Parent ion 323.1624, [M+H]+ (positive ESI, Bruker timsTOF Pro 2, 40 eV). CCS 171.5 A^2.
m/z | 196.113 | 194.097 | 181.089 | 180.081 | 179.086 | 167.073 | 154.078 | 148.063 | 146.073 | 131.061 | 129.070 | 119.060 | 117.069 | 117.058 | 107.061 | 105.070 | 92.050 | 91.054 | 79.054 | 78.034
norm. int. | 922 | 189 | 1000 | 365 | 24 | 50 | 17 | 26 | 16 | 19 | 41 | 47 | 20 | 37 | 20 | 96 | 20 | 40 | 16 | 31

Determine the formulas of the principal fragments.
196.113 C14H14N+; 194.097 C14H12N+; 181.089 C13H11N+; 180.081 C13H10N+; 119.060 C7H7N2+; 105.070 C8H9+; 91.054 C7H7+; 78.034 C5H4N+
Provide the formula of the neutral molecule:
C17H18N6O
Calc. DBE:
12
Which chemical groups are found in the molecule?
amide, benzene ring, pyridine
Structural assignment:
Cc1ccc(CC(NC(=O)Cn2cnnn2)c2ccccn2)cc1
